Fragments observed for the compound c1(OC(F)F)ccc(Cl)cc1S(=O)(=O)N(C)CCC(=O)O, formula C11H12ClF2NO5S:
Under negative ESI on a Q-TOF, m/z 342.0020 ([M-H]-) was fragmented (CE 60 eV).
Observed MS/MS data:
{141.983, 100%}
{219.985, 86%}
{125.988, 85%}
{126.995, 71%}
{190.958, 20%}
{189.949, 10%}
{140.999, 8%}
{124.979, 7%}
{174.963, 2%}
CCS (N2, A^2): 160.0
